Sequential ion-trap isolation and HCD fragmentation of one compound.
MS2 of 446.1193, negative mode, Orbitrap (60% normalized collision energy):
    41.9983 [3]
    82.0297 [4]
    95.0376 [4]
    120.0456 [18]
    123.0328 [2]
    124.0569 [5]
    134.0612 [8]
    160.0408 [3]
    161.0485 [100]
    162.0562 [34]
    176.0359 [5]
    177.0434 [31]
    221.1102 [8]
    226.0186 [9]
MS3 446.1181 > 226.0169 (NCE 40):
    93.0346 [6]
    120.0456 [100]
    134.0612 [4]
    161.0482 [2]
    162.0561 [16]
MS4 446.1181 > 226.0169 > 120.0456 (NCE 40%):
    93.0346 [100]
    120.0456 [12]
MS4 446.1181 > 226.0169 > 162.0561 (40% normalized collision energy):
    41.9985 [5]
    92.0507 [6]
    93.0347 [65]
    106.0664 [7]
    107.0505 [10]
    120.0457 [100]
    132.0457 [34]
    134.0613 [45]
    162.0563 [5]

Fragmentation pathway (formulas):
C21H21FN3O5S- -(C12H13FN2O)-> C9H8NO4S- -(C2H2O3S)-> C7H6NO-
C21H21FN3O5S- -(C12H13FN2O)-> C9H8NO4S- -(O2S)-> C9H8NO2-
Q: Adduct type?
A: [M-H]-
Q: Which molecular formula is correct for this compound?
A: C21H22FN3O5S
Q: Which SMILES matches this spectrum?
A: Cc1ccc(NC(=O)C2CCCN2S(=O)(=O)c2cc3c(cc2C)NC(=O)CO3)cc1F
